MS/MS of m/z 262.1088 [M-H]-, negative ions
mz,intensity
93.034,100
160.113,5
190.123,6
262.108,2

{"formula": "C14H17NO4", "fragments": "190.123 C12H16NO-, 160.113 C11H14N-, 93.034 C6H5O-", "smiles": "O=C(O)C(=O)N1CCCC(COc2ccccc2)C1", "instrument": "Bruker timsTOF Pro 2", "collision_energy": "stepped 20/40/60 eV", "ccs": "177.6"}
